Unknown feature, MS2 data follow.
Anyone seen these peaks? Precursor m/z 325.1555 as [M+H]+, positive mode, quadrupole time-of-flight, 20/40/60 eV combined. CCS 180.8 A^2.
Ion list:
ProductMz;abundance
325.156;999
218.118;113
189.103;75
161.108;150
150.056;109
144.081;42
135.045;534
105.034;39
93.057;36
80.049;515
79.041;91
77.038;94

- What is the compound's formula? C19H20N2O3
- Report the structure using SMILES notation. O=C(c1ccncc1)N(Cc1ccc2c(c1)OCO2)C1CCCC1
